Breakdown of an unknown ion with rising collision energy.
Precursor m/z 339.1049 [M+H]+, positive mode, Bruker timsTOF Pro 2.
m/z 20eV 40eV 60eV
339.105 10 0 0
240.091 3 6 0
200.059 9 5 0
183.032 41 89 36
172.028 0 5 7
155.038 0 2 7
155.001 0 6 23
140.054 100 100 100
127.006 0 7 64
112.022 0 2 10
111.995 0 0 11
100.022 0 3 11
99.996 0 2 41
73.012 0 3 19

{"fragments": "183.032 C8H8ClN2O+, 155.001 C6H4ClN2O+, 140.054 C7H10NS+, 127.006 C5H4ClN2+, 111.995 C5H3ClN+, 100.022 C4H6NS+", "formula": "C15H19ClN4OS", "smiles": "CCNc1ncc(C(=O)NC(C)(C)c2nc(C)cs2)cc1Cl"}
